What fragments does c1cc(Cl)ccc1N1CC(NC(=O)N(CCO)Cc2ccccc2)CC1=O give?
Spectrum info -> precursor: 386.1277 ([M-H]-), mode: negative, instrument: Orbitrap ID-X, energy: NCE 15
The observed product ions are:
- high (> 30 %): 193.0978 [C10H13N2O2-] 192.0218 [C10H7ClNO-]
- mid (5–30 %): 41.9981 [CNO-]
